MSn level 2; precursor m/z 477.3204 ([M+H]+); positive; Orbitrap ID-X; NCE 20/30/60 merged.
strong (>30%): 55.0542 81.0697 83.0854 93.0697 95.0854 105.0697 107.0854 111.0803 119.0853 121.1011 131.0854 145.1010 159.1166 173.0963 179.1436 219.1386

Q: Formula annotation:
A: C28H44O6
Q: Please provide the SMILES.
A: C=C(CC(O)C(C)(O)C1CCC2(O)C3=CC(=O)C4CC(O)C(O)CC4(C)C3CCC12C)C(C)C
Q: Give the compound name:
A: Ergosta-7,24(28)-dien-6-one, 2,3,14,20,22-pentahydroxy-, (2beta,3beta,5beta,22R)-
Q: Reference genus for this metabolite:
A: Polyporus
